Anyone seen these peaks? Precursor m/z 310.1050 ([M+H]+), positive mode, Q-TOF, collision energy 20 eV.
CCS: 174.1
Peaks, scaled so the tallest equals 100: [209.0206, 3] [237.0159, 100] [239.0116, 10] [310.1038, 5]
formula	C14H19N3OS2
groups	amide, thioether, thiophene, pyrimidine
smiles	C(C)(C)(C)NC(=O)CSc1ncnc2sc(C)c(C)c12
